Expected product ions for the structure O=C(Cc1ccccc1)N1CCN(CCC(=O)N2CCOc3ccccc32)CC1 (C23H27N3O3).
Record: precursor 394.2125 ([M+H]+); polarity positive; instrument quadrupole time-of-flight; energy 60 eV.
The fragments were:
70.0657 Th / 14 C4H8N+ | 82.0657 Th / 5 C5H8N+ | 84.0688 Th / 7 C4H8N2+ | 91.0547 Th / 100 C7H7+ | 99.0921 Th / 61 C5H11N2+ | 117.0702 Th / 3 | 162.0918 Th / 12 C10H12NO+ | 188.1072 Th / 8 C12H14NO+ | 217.1338 Th / 5 C13H17N2O+
